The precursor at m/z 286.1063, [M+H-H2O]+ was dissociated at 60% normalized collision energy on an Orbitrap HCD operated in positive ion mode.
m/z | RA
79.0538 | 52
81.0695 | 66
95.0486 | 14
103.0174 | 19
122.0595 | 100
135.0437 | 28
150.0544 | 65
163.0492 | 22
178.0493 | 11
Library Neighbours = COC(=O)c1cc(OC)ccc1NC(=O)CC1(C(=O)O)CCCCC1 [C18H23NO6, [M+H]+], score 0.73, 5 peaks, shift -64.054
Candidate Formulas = C9H20ClF2N5S (0.0 ppm), C11H18ClN5O3 (-0.8 ppm), C16H17NO5 (-3.6 ppm), C12H13F4N5 (-3.7 ppm); 17 CHNOPSFCl formulas within 5 ppm
Formula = C16H17NO5
Fragments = 150.0544 C8H8NO2+; 135.0437 C8H7O2+; 122.0595 C7H8NO+; 81.0695 C6H9+; 79.0538 C6H7+
Smiles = COC(=O)c1ccc(NC(=O)C2CC=CCC2C(=O)O)cc1
Name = 6-{[4-(methoxycarbonyl)anilino]carbonyl}-3-cyclohexene-1-carboxylic acid
